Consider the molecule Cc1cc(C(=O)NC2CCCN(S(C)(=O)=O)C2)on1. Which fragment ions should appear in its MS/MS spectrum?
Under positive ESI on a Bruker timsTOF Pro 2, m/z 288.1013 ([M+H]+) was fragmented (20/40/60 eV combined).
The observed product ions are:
68.050 36 C4H6N+
82.029 65 C4H4NO+
82.065 68 C5H8N+
83.073 87 C5H9N+
84.081 706 C5H10N+
108.012 158 C2H6NO2S+
110.024 43 C5H4NO2+
127.051 20 C5H7N2O2+
162.059 999 C6H12NO2S+
164.056 57
288.102 498 C11H18N3O4S+
